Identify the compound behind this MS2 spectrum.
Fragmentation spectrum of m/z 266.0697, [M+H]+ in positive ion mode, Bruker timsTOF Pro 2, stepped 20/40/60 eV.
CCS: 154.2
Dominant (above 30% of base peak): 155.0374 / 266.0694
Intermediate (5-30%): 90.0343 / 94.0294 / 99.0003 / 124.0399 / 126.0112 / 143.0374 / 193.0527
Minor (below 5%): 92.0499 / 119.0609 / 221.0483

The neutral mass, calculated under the [M+H]+ assumption, is 266.0697 - 1.0073 = 265.0624 Da.
Candidate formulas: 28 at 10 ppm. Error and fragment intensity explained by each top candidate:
C7H9F2N5O4 +0.6 ppm, 100%
C12H12ClN3O2 +2.3 ppm, 100%
C11H12N3O3P +3.0 ppm, 100%
C10H8FN5O3 +4.9 ppm, 100%
Explained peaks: C12H12ClN3O2 ties C7H9F2N5O4. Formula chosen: C12H12ClN3O2 (+2.3 ppm, RDBE 8).
Peak-by-peak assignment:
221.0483 C11H10ClN2O+, loss of formamide (or NH3 + CO) (CH3NO)
193.0527 C10H10ClN2+, loss of C2H3NO2
155.0374 C7H8ClN2+, loss of C5H5NO2
143.0374 C6H8ClN2+, loss of C6H5NO2
126.0112 C6H5ClN+, loss of C6H8N2O2
124.0399 C6H6NO2+, loss of C6H7ClN2
119.0609 C7H7N2+, loss of C5H6ClNO2
94.0294 C5H4NO+, loss of C7H9ClN2O
90.0343 C6H4N+, loss of C6H9ClN2O2
Which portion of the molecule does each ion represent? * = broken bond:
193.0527 *C1CN(c2nccc(C)c2Cl)CC1*
143.0374 *N(*)c1nccc(C)c1Cl
126.0112 *c1nccc(C)c1Cl
124.0399 *CC1C(=O)NC(=O)C1C*
What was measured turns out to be c1(C)ccnc(N2CC3C(=O)NC(=O)C3C2)c1Cl, i.e. C12H12ClN3O2.
